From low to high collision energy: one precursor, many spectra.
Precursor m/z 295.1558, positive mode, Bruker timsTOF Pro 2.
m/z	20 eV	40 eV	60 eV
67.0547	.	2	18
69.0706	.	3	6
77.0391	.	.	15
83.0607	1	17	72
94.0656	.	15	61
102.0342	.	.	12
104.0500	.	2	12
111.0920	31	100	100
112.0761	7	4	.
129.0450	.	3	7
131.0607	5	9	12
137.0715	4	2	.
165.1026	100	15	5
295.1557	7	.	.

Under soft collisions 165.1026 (C9H13N2O+) leads; under hard collisions 111.0920 (C6H11N2+) leads.
1. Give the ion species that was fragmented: [M+H]+
2. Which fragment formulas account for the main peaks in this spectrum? 165.1026 C9H13N2O+, 131.0607 C8H7N2+, 111.0920 C6H11N2+, 104.0500 C7H6N+, 102.0342 C7H4N+, 83.0607 C4H7N2+, 77.0391 C6H5+, 67.0547 C5H7+
3. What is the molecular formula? C17H18N4O
4. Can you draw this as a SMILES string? N#Cc1ccccc1N1CC(c2nc(C3CCCC3)no2)C1
